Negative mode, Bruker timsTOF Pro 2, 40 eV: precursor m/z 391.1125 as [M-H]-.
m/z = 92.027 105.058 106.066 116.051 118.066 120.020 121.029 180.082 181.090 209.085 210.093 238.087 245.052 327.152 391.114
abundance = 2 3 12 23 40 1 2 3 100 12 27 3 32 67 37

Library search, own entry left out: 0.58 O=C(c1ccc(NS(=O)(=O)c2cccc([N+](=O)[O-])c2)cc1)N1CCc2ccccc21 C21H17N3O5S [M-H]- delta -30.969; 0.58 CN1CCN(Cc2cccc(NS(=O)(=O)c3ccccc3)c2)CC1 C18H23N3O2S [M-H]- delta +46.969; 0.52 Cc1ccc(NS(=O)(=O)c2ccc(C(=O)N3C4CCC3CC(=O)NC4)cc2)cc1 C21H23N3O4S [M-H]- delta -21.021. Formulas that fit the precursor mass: C22H20N2O3S (+0.8 ppm), C14H25ClN6OS2 (-5.6 ppm), C14H27ClF2N2O2S2 (+6.9 ppm), C17H24ClF2N2O2P (-8.7 ppm); 164 CHNOPSFCl formulas within 10 ppm. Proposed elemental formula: C22H20N2O3S. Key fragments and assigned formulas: 245.052 C13H11NO2S-, 210.093 C14H12NO-, 209.085 C14H11NO-, 118.066 C8H8N-, 116.051 C8H6N-, 106.066 C7H8N-. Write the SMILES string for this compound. Cc1ccc(NS(=O)(=O)c2ccc(C(=O)N3CCc4ccccc43)cc2)cc1.
